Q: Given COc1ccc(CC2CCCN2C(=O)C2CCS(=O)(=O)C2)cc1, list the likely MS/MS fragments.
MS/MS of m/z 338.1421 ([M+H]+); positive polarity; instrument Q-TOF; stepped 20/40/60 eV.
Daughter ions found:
strong (>30%): 121.0651 [C8H9O+] 175.1125 [C12H15O+] 338.1428 [C17H24NO4S+]
medium (5-30%): 77.0388 [C6H5+] 84.0811 [C5H10N+] 91.0543 [C7H7+] 129.0009 [C5H5O2S+] 147.0115 [C5H7O3S+] 147.0808 [C10H11O+] 176.0387 [C6H10NO3S+] 192.1387 [C12H18NO+] 230.0851 [C10H16NO3S+]
weak (<5%): 67.0545 [C5H7+] 78.0466 [C6H6+] 85.0109 [C4H5S+] 146.0727 [C10H10O+] 160.0887 [C11H12O+] 164.0381 [C5H10NO3S+]
CCS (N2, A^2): 173.3
